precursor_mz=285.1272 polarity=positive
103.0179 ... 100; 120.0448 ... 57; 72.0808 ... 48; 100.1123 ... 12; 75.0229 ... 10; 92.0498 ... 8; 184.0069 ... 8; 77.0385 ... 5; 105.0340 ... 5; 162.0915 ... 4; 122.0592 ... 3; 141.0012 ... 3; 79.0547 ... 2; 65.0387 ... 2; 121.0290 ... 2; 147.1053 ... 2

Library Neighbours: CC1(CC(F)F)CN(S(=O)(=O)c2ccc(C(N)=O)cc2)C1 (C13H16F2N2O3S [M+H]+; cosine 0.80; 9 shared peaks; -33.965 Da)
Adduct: [M+H]+
Formula: C13H20N2O3S
Fragments: 120.0448 C7H6NO+, 103.0179 C7H3O+, 72.0808 C4H10N+
Groups: amide, sulfonamide, benzene ring
Smiles: CCCN(CCC)S(=O)(=O)c1ccc(C(N)=O)cc1
Name: 4-(dipropylsulfamoyl)benzamide
Instrument: Bruker timsTOF Pro 2
Collision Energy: 40 eV
Ccs: 163.0
